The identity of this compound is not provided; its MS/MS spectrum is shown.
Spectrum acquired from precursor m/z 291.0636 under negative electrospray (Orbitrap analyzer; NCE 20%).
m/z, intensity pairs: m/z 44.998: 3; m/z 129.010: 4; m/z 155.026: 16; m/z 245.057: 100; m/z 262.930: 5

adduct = [M+HCOO]-
neutral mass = 246.0652
precursor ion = C10H12FN2O7-
fragments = 245.057 C9H10FN2O5-; 155.026 C6H4FN2O2-; 129.010 C4H2FN2O2-
neutral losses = CH2O2 (formic acid from the adduct) to 245.057
formula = C9H11FN2O5
rdbe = 5
class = Nucleosides, nucleotides, and analogues > Pyrimidine nucleosides > Pyrimidine 2-deoxyribonucleosides
groups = alcohol; pyrimidine; aryl fluoride
smiles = O=c1[nH]c(=O)n(C2CC(O)C(CO)O2)cc1F
name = floxuridine
